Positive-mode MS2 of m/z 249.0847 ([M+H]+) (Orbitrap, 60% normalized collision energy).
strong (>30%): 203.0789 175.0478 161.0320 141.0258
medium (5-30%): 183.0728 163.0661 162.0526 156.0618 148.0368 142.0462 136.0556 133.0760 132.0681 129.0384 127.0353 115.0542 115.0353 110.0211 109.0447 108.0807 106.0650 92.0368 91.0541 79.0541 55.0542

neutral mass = 248.0773
formula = C10H11F3N2O2
fragments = 203.0789 C9H10F3N2+, 175.0478 C7H6F3N2+, 161.0320 C6H4F3N2+, 141.0258 C6H3F2N2+, 55.0542 C4H7+
smiles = FC(F)(F)c1nn(CC(=O)O)c2c1CCCC2
